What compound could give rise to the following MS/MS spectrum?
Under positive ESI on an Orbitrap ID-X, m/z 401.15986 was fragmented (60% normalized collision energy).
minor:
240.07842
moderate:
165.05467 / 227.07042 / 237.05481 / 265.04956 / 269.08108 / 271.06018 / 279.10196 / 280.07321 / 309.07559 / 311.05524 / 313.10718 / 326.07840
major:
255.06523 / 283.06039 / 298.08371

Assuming [M+H]+, subtracting the adduct gives 401.15986 - 1.0073 = 400.1526 Da for the neutral.
Considering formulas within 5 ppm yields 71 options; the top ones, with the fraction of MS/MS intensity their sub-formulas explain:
C15H24N6O5S -0.8 ppm, 70%
C22H24O7 +1.0 ppm, 91%
C14H25F5O7 +1.3 ppm, 81%
C10H25ClN10O3S +1.4 ppm, 81%
C20H26F2O4S +1.5 ppm, 72%
Fragment-based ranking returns C22H24O7; error = +1.0 ppm, RDBE = 11.
Peak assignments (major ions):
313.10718 C18H17O5+, loss of C4H8O2
298.08371 C17H14O5+, loss of C5H11O2
283.06039 C16H11O5+, loss of C6H14O2
255.06523 C15H11O4+, loss of C7H14O3
165.05467 C9H9O3+, loss of C13H16O4
Here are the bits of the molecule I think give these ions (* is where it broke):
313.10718 *C=C1CC(C)C2(C)C(O)c3cc4c(c(OC)c3C12C(*)=O)OCO4
What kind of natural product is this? Shikimates and Phenylpropanoids / Lignans
Organism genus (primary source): Kadsura
Verdict: Heteroclitin G, formula C22H24O7, SMILES COC1=C(OC)C(=O)C23C(=C1)CC(C)C2(C)C(O)c1cc2c(c(OC)c13)OCO2.
